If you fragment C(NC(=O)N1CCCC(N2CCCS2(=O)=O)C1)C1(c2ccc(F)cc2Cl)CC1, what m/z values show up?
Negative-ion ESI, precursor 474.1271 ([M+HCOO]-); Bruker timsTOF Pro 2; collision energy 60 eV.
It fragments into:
91.9799 26 CH2NO2S-
120.0114 100 C3H6NO2S-
224.0335 5
